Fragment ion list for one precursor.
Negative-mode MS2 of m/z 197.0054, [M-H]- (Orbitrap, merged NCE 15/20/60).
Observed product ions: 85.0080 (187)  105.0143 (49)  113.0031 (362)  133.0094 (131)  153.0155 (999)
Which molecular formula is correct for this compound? C9H4F2O3. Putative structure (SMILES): O=C(O)c1coc2cc(F)cc(F)c12.
